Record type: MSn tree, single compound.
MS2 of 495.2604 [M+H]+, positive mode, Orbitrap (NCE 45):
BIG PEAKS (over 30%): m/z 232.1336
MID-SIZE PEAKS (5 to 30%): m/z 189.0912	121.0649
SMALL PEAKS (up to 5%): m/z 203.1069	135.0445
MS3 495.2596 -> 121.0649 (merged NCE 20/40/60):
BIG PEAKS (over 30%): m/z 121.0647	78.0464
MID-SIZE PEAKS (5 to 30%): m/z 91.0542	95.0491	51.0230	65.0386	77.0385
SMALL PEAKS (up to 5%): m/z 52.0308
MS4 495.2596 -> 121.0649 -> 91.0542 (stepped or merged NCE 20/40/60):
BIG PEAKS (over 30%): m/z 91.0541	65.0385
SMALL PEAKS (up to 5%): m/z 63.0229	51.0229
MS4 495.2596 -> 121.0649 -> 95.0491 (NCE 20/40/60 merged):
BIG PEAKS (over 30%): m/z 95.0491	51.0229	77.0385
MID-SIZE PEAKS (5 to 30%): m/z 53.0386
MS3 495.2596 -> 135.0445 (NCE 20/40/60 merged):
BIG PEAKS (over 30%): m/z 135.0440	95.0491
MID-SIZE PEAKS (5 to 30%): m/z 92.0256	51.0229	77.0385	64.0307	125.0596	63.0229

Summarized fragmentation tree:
C27H35N4O5+ -(C19H26N4O4)-> C8H9O+ -(CH2O)-> C7H7+
C27H35N4O5+ -(C19H26N4O4)-> C8H9O+ -(C2H2)-> C6H7O+
C27H35N4O5+ -(C19H28N4O3)-> C8H7O2+
Top-ranked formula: C27H34N4O5. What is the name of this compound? NVP-TNKS656. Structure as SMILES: COc1ccc(C(=O)C2CCN(CC(=O)N(Cc3nc4c(c(=O)[nH]3)COCC4)CC3CC3)CC2)cc1.
